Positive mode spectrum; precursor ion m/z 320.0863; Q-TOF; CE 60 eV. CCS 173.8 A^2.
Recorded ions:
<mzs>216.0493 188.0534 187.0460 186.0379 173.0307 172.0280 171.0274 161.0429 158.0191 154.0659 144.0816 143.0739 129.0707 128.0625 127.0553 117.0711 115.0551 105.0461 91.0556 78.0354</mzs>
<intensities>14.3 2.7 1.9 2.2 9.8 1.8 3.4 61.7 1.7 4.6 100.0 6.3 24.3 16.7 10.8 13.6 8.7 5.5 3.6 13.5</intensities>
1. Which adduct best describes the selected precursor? [M+H]+
2. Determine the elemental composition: C18H13N3OS
3. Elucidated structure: Cc1ccc(-c2cc3[nH]c(-c4ccccn4)nc(=O)c3s2)cc1
4. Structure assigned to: 6-(4-methylphenyl)-2-(pyridin-2-yl)-1H,4H-thieno[3,2-d]pyrimidin-4-one
